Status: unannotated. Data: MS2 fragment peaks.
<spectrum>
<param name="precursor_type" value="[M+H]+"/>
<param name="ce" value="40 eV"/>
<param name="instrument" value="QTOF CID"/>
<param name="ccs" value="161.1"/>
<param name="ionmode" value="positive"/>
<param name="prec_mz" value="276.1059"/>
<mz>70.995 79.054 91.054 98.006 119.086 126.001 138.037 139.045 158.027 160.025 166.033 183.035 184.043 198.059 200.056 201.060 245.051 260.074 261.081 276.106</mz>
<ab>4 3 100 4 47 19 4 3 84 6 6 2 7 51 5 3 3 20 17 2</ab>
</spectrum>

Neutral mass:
275.0980
What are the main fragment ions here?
260.074 C14H14NO2S+; 198.059 C9H12NO2S+; 158.027 C6H8NO2S+; 126.001 C5H4NOS+; 119.086 C9H11+
Parent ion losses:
C6H6 (benzene) to 198.059
Proposed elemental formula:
C15H17NO2S
What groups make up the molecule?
ester, methoxy, benzene ring, thiazole
Please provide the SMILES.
COC(=O)c1sc(C(C)(C)c2ccccc2)nc1C
